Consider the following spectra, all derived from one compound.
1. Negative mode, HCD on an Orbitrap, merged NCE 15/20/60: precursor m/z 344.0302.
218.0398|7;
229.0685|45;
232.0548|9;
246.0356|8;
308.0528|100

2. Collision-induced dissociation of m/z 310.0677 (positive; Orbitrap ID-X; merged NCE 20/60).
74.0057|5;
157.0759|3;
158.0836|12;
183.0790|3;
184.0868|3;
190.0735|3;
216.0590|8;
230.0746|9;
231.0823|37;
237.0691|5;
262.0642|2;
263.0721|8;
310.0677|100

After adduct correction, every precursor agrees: 309.0608 from 344.0302 as [M+Cl]-; 309.0604 from 310.0677 as [M+H]+.
FORMULA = C13H15N3O2S2
FRAGMENTS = from the [M+Cl]- precursor, 308.0528 C13H14N3O2S2-; 232.0548 C11H10N3OS-; 229.0685 C12H11N3S-; 218.0398 C10H8N3OS-
SMILES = CSc1ncc(C)c(Nc2ccc(S(C)(=O)=O)cc2)n1
